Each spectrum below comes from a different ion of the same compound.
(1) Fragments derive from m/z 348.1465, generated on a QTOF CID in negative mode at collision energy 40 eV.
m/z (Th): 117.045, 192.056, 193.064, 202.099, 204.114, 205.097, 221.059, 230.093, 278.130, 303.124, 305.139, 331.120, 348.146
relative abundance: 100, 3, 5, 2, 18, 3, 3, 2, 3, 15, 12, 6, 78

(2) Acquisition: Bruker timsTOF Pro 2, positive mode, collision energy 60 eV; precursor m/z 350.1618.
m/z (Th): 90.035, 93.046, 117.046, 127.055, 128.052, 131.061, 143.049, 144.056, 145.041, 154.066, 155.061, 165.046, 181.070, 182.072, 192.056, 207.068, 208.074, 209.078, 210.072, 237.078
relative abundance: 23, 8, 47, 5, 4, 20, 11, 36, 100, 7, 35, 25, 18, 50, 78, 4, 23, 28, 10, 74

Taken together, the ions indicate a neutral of 349.1538 from 348.1465 as [M-H]-, 349.1545 from 350.1618 as [M+H]+.
FORMULA: C19H19N5O2
FRAGMENTS: from the [M-H]- precursor, 331.120 C19H15N4O2-; 204.114 C11H14N3O-; 117.045 C7H5N2-
SMILES: O=C(Nc1ccc(C(=O)N2CCCCC2)nc1)c1cccc2cn[nH]c12
